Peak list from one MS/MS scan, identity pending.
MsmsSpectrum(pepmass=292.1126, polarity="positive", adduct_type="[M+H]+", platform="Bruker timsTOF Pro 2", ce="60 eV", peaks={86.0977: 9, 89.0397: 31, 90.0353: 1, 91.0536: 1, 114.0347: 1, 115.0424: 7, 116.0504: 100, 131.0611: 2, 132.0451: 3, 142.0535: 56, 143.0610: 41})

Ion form [M+H]+; neutral M computed as 292.1126 - 1.0073 = 291.1053.
Mass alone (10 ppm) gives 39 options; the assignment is C14H17N3O2S, error +4.0 ppm, RDBE 8.
Fragments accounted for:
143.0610 C9H7N2+, loss of C5H11NO2S
142.0535 C9H6N2+, loss of C5H12NO2S
86.0977 C5H12N+, loss of C9H6N2O2S
For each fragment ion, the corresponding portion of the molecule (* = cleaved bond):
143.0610 *Nc1cnc2ccccc2c1
142.0535 *Nc1cnc2ccccc2c1
86.0977 *N1CCCCC1
Annotation: O=S(=O)(Nc1cnc2ccccc2c1)N1CCCCC1, C14H17N3O2S
